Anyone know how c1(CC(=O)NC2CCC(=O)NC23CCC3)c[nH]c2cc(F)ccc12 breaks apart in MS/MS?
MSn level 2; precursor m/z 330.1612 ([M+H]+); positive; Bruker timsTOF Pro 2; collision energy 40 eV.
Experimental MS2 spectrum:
Mass, I(rel), label
176.0511, 69, C10H7FNO+
155.1185, 54, C8H15N2O+
148.0561, 999, C9H7FN+
138.0917, 380, C8H12NO+
110.0972, 41, C7H12N+
110.0609, 29, 
95.0862, 38, C7H11+
94.0655, 35, C6H8N+
93.0705, 21, 
84.0813, 22, C5H10N+
82.0659, 41, C5H8N+
